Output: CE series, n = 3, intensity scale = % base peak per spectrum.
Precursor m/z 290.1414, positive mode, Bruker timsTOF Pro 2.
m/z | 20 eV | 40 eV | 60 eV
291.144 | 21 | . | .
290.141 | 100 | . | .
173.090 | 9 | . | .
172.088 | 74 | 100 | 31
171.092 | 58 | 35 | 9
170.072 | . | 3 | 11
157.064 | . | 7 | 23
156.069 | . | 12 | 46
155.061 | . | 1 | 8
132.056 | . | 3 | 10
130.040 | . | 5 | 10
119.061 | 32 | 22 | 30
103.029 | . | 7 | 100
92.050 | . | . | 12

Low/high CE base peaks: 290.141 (C17H16N5+) / 103.029 (C6H3N2+).
1. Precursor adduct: [M+H]+
2. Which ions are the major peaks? 172.088 C10H10N3+, 171.092 C11H11N2+, 170.072 C10H8N3+, 157.064 C9H7N3+, 156.069 C10H8N2+, 130.040 C7H4N3+, 119.061 C7H7N2+, 103.029 C6H3N2+
3. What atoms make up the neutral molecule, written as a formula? C17H15N5
4. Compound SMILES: N#Cc1ccc(N2CCCC2c2nc3ccccc3[nH]2)nc1
